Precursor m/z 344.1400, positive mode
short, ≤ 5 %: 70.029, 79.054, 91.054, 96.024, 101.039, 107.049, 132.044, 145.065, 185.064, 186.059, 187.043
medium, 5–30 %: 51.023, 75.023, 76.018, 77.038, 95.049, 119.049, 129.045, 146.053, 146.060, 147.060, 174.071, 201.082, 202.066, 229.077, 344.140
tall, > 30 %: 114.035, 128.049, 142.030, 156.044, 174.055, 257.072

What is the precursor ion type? [M+H]+. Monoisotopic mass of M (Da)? 343.1332. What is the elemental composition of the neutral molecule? C18H18FN3O3. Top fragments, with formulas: 257.072 C14H10FN2O2+, 229.077 C13H10FN2O+, 174.055 C10H8NO2+, 156.044 C10H6NO+, 146.060 C9H8NO+, 129.045 C8H5N2+, 128.049 C9H6N+, 77.038 C6H5+. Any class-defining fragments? 77.038 = phenyl. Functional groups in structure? amide, benzene ring, pyridine, morpholine, aryl fluoride. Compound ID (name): 5-fluoro-N-[4-methyl-3-(morpholine-4-carbonyl)phenyl]pyridine-2-carboxamide. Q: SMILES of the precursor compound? Cc1ccc(NC(=O)c2ccc(F)cn2)cc1C(=O)N1CCOCC1. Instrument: Orbitrap ID-X, MSn scans merged into one pseudo-MS2. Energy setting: merged NCE 20/30/40/60.
